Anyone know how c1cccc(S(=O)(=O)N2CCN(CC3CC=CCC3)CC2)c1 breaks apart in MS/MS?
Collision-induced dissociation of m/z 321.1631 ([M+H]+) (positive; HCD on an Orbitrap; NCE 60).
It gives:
Tall [above 30% of base peak] at m/z 99.0913 [C5H11N2+].
Medium [5-30%] at m/z 70.0648 [C4H8N+] 56.0492 [C3H6N+] 67.0539 [C5H7+].
Short [below 5%] at m/z 95.0851 [C7H11+] 44.0493 [C2H6N+] 85.0756 [C4H9N2+] 58.0648 [C3H8N+] 86.0834 [C4H10N2+] 84.0679 [C4H8N2+].
